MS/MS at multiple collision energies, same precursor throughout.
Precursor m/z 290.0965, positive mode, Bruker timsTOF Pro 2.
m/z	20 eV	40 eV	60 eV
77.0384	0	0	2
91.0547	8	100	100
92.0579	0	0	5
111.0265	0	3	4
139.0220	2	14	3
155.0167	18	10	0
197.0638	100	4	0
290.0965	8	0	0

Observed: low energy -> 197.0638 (C10H13O2S+) base peak; high energy -> 91.0547 (C7H7+) base peak.
{"adduct": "[M+H]+", "fragments": "197.0638 C10H13O2S+, 155.0167 C7H7O2S+, 139.0220 C7H7OS+, 91.0547 C7H7+", "formula": "C14H15N3O2S", "smiles": "c1ccc(S(=O)(=O)CCCn2ccnc2C#N)cc1C"}
